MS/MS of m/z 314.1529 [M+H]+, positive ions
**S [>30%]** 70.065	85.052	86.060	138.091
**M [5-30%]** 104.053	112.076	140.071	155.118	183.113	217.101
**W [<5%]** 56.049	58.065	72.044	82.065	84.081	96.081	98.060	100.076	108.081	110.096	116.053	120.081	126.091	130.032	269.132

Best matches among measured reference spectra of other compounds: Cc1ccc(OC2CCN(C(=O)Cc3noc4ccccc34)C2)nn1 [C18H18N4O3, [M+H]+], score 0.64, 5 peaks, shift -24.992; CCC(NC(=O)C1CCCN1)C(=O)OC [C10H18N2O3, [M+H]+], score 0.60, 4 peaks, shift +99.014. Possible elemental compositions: C17H19F4N (+0.8 ppm), C14H23N3O3S (-1.2 ppm), C15H16FN7 (+1.6 ppm); 17 CHNOPSFCl formulas within 5 ppm. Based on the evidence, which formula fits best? C14H23N3O3S. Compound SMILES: O=C1NCCCC1N1CCOC(C(=O)N2CCSCC2)C1. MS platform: Orbitrap ID-X. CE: NCE 60.
